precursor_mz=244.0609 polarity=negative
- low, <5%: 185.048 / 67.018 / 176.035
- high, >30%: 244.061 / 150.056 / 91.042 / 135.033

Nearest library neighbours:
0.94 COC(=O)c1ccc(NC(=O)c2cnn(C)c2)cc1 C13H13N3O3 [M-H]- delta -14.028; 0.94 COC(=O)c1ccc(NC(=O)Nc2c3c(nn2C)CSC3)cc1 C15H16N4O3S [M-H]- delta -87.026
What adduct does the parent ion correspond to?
[M-H]-
Assigned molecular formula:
C13H11NO4
Elemental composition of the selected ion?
C13H10NO4-
Fragmentation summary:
150.056 C8H8NO2-; 135.033 C7H5NO2-
Common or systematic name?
methyl 4-(furan-3-amido)benzoate
Top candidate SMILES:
COC(=O)c1ccc(NC(=O)c2ccoc2)cc1
Instrument:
Bruker timsTOF Pro 2
Which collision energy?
20/40/60 eV combined
Collision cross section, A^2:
154.6
